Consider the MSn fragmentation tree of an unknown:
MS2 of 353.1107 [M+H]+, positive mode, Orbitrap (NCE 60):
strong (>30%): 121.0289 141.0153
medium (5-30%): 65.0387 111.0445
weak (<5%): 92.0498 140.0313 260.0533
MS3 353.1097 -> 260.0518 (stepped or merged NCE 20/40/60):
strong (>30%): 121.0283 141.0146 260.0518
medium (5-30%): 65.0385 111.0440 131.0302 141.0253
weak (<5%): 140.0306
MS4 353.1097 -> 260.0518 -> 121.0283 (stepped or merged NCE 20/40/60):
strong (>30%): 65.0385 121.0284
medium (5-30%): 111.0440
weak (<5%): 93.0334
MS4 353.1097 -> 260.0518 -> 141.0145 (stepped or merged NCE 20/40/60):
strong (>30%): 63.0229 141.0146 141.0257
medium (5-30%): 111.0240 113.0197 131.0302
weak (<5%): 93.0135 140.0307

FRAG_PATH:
C20H15F2N2O2+ -(C6H7N)-> C14H8F2NO2+ -(C7H5NO)-> C7H3F2O+
- What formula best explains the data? C20H14F2N2O2
- What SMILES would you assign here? O=C(Nc1ccccc1)c1ccc(NC(=O)c2cc(F)ccc2F)cc1
